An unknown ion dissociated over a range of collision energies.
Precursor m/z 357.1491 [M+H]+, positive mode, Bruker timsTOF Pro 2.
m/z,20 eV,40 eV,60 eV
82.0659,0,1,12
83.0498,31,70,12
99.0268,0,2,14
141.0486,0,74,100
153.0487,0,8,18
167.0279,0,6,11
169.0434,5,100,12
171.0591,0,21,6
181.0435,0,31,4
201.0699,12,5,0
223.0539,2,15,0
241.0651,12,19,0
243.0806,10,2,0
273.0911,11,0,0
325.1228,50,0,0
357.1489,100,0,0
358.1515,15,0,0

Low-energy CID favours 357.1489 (C16H25N2O5S+), whereas high-energy CID favours 141.0486 (C6H9N2S+).
{"fragments": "325.1228 C15H21N2O4S+; 273.0911 C11H17N2O4S+; 243.0806 C10H15N2O3S+; 241.0651 C10H13N2O3S+; 223.0539 C10H11N2O2S+; 181.0435 C8H9N2OS+; 171.0591 C7H11N2OS+; 169.0434 C7H9N2OS+", "formula": "C16H24N2O5S", "smiles": "COC(=O)c1nc(NC(=O)CCOC2CCOCC2)sc1C(C)C"}
